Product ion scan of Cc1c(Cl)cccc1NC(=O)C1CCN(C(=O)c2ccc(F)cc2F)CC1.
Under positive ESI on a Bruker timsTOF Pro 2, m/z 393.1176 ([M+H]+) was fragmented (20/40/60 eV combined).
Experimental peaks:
- mz: 113.020, int: 10 C6H3F2+
- mz: 141.015, int: 100 C7H3F2O+
- mz: 170.042, int: 3 C8H6F2NO+
- mz: 224.089, int: 30 C12H12F2NO+
- mz: 252.084, int: 25 C13H12F2NO2+
- mz: 393.117, int: 12 C20H20ClF2N2O2+
